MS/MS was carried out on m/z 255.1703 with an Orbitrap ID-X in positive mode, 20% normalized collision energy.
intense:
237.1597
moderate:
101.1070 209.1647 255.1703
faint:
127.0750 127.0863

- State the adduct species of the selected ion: [M+H]+
- Which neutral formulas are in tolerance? C13H22N2O3 (-0.1 ppm), C11H24F2N2S (+0.8 ppm), C8H23ClN6O (+3.3 ppm); 5 CHNOPSFCl formulas within 5 ppm
- Molecular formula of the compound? C13H22N2O3
- Formula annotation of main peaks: 237.1597 C13H21N2O2+, 209.1647 C12H21N2O+, 127.0750 C7H11O2+, 101.1070 C5H13N2+
- Double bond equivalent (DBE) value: 4
- Structure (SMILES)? CN1CCN(C(=O)CC2(C(=O)O)CCCC2)CC1
